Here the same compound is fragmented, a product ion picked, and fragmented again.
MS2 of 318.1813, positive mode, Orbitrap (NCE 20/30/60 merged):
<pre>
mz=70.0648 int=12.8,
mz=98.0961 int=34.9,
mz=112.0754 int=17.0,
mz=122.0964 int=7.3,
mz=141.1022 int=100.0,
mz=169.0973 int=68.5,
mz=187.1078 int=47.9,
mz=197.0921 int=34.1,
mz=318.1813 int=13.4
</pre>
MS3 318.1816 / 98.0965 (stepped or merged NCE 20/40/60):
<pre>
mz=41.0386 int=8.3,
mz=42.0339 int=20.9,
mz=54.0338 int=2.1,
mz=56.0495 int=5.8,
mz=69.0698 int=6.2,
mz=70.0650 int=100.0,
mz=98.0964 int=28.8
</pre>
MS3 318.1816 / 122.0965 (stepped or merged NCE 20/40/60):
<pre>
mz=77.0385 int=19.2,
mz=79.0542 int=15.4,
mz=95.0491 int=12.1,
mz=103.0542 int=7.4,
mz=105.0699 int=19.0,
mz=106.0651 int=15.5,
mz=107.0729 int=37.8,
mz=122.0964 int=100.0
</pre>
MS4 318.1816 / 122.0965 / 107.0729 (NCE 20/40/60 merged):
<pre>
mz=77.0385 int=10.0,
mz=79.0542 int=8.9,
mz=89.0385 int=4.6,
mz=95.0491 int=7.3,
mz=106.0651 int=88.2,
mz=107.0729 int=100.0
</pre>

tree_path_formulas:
C17H24N3O3+, minus C11H12N2O3 gives C6H12N+
C17H24N3O3+, minus C9H12N2O3 gives C8H12N+, minus CH3 gives C7H9N+
Adduct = [M+H]+
Formula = C17H23N3O3
Smiles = C1(=O)NC(CC)(CC)C(=O)N1CC(=O)Nc1cc(C)cc(C)c1
